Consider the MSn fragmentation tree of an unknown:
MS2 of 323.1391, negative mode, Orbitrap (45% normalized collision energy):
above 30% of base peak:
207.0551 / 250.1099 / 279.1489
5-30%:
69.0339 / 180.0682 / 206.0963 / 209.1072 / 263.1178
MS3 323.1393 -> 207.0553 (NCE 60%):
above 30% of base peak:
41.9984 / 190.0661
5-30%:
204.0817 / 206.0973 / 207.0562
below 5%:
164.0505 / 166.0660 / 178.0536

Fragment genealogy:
C19H19N2O3- -(C6H12O2)-> C13H7N2O-
Adduct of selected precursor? [M-H]-
Give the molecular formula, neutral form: C19H20N2O3
Structure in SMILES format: CCn1c2ccccc2c2cc(NC(=O)CCCC(=O)O)ccc21
